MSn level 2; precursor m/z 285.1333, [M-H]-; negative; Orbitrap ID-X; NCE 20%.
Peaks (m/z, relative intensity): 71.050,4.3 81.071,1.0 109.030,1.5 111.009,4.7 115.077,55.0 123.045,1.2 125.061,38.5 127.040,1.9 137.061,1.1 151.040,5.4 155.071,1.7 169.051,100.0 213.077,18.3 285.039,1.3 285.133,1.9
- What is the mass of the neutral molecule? 286.1416
- What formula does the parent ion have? C14H21O6-
- What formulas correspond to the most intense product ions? 169.051 C8H9O4-; 125.061 C7H9O2-; 115.077 C6H11O2-
- The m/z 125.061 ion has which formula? C7H9O2-
- The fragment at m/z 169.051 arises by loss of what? C6H12O2
- Which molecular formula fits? C14H22O6
- Number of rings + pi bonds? 4
- Class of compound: Lipids and lipid-like molecules > Fatty Acyls > Fatty alcohols
- Which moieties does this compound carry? ester; lactone; ketone; alcohol; methoxy
- State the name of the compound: methyl 2-ethyl-4-[(3R,4R,5S)-5-hydroxy-4,5-dimethyl-2-oxooxolan-3-yl]-2-methyl-3-oxobutanoate
- Elucidated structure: CCC(C)(C(=O)CC1C(=O)OC(C)(O)C1C)C(=O)OC
